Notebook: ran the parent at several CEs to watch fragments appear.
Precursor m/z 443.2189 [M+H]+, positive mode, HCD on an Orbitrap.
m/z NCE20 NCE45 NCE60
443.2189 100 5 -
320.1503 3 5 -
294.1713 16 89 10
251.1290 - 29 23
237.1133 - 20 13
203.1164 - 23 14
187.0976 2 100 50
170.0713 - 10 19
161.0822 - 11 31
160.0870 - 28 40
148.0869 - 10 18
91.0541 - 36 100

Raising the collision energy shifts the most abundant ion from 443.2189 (C25H27N6O2+) to 91.0541 (C7H7+).
Fragments: 294.1713 C17H20N5+; 251.1290 C15H15N4+; 237.1133 C14H13N4+; 203.1164 C10H13N5+; 187.0976 C10H11N4+; 170.0713 C10H8N3+; 161.0822 C8H9N4+; 160.0870 C9H10N3+
Formula: C25H26N6O2
Smiles: COc1ccc(NC(=O)N2CCC3(C2)Nc2cccnc2N=C3NCc2ccccc2)cc1
